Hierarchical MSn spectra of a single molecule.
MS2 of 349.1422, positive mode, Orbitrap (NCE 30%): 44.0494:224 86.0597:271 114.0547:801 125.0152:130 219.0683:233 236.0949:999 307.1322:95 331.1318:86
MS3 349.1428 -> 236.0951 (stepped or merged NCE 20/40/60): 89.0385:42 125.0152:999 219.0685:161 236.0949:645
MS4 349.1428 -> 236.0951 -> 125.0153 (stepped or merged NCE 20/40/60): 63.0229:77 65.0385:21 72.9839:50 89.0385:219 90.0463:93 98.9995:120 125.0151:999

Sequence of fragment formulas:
C17H22ClN4O2+ -(C5H7NO2)-> C12H15ClN3+ -(C5H9N3)-> C7H6Cl+
{"adduct": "[M+H]+", "formula": "C17H21ClN4O2", "smiles": "O=C(C)N(C)CC(=O)NCCc1cn(Cc2ccc(Cl)cc2)cn1"}
